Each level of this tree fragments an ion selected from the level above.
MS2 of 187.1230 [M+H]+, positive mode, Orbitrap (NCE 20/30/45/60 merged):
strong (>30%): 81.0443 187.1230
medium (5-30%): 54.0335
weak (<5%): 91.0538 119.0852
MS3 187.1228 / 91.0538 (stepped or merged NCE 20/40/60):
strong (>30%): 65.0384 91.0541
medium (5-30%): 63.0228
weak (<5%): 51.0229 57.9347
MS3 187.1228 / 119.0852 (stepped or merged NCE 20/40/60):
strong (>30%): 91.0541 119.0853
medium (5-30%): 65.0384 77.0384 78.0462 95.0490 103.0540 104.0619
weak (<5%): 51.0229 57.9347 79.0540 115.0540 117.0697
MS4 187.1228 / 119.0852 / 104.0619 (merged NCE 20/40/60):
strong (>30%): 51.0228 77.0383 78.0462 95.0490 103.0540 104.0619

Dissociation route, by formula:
C12H15N2+, minus C5H8N2 gives C7H7+
C12H15N2+, minus C3H4N2 gives C9H11+, minus CH3 gives C8H8+
{"formula": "C12H14N2", "class": "Benzene and substituted derivatives / Xylenes", "smiles": "Cc1cccc(Cc2cnc[nH]2)c1C", "name": "Detomidine"}
